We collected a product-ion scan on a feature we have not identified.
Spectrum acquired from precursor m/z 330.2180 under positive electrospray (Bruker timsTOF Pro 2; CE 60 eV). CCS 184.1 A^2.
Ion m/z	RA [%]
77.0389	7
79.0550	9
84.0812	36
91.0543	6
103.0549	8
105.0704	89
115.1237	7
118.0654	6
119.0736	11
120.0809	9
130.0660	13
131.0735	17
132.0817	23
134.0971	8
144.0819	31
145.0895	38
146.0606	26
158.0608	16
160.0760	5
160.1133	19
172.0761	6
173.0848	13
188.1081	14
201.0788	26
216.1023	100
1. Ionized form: [M+H]+
2. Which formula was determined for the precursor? C19H28N3O2+
3. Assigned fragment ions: 216.1023 C13H14NO2+; 145.0895 C10H11N+; 105.0704 C8H9+
4. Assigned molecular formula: C19H27N3O2
5. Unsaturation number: 8
6. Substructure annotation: amide, lactam, secondary amine, benzene ring, pyrrolidine
7. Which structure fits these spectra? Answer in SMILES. CNCC1CCN(C(=O)C2CCN(c3cc(C)cc(C)c3)C2=O)C1
